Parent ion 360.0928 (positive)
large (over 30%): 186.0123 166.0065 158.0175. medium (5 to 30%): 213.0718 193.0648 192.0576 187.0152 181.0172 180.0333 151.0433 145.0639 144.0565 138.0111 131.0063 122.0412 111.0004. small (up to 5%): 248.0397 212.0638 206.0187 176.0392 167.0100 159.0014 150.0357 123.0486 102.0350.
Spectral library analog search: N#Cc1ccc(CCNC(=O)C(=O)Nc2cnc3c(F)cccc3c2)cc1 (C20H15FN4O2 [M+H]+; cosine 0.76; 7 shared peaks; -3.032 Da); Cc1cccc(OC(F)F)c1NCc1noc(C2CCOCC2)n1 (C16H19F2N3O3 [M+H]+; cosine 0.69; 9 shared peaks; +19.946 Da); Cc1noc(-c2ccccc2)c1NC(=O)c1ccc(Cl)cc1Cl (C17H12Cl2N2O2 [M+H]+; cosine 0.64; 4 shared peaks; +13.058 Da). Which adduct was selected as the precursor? [M+H]+. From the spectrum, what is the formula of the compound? C15H16ClF2N3O3. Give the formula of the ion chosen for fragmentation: C15H17ClF2N3O3+. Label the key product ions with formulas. 206.0187 C8H7ClF2NO+, 131.0063 C6H5ClF+. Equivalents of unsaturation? 8. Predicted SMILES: FC(F)Oc1cc(Cl)ccc1NCc1noc(C2CCOCC2)n1. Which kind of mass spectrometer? Bruker timsTOF Pro 2. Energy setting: 40 eV. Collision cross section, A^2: 183.6.
